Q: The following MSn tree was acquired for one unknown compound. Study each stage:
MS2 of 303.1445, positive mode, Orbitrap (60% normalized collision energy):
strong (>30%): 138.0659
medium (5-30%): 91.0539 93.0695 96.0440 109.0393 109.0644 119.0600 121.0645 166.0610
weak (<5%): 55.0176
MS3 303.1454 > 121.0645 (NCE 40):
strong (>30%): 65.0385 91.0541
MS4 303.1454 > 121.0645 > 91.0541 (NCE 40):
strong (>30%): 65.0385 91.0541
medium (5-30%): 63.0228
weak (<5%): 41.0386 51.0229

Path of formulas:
C15H19N4O3+ -(C7H10N4O2)-> C8H9O+ -(CH2O)-> C7H7+
Question: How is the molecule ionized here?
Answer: [M+H]+
Question: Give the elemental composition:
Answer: C15H18N4O3
Question: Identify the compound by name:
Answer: 2-(2-AMINO-4-METHYL-6-OXO-1,6-DIHYDROPYRIMIDIN-1-YL)-N-[(2-METHOXYPHENYL)METHYL]ACETAMIDE
Question: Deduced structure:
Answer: COc1ccccc1CNC(=O)Cn1c(N)nc(C)cc1=O
